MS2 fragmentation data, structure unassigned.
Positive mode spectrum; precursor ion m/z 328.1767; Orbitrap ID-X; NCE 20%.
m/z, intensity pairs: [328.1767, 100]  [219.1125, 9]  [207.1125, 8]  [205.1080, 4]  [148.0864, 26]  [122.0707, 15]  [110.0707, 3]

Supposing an [M+H]+ ion, M works out to 328.1767 - 1.0073 = 327.1694 Da.
Filtering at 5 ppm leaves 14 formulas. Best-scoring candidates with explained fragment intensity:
C17H21N5O2 -0.3 ppm, 100%
C12H22ClN9 +2.3 ppm, 74%
C14H22FN5O3 -3.8 ppm, 100%
Rather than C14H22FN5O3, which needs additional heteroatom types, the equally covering C17H21N5O2 is selected (-0.3 ppm, RDBE 10).
How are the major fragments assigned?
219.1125 C12H15N2O2+, loss of C5H7N3
207.1125 C11H15N2O2+, loss of C6H7N3
205.1080 C10H13N4O+, loss of C7H9NO
148.0864 C8H10N3+, loss of C9H12N2O2
122.0707 C6H8N3+, loss of C11H14N2O2
110.0707 C5H8N3+, loss of C12H14N2O2
Pretty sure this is Cc1ccc(N2CC(N(C)C(=O)c3noc4c3CCCC4)C2)nn1 - formula checks out as C17H21N5O2.
Positional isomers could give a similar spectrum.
